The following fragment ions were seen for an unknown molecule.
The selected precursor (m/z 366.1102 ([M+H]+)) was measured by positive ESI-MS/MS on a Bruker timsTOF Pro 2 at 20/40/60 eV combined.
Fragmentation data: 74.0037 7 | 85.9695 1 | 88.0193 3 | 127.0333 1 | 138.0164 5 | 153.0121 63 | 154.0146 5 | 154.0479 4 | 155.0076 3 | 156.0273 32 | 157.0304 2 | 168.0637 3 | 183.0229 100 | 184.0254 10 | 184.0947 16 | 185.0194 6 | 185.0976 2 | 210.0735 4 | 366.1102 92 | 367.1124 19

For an [M+H]+ ion, the uncharged species has mass 366.1102 - 1.0073 = 365.1029 Da.
Accurate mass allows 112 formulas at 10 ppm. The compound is C14H18F3N3O3S (+2.3 ppm, 6 rings plus double bonds).
Formulas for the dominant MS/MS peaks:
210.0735 C8H11F3NO2+, loss of C6H8N2OS
184.0947 C7H13F3NO+, loss of C7H6N2O2S
168.0637 C6H9F3NO+, loss of C8H10N2O2S
154.0479 C5H7F3NO+, loss of C9H12N2O2S
153.0121 C6H5N2OS+, loss of C8H14F3NO2
138.0164 C4H3F3NO+, loss of C10H16N2O2S
Which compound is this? 2,2-dimethyl-N-{4H,6H,7H-pyrano[4,3-d][1,3]thiazol-2-yl}-6-(trifluoromethyl)morpholine-4-carboxamide, C14H18F3N3O3S, SMILES CC1(C)CN(C(=O)Nc2nc3c(s2)COCC3)CC(C(F)(F)F)O1.
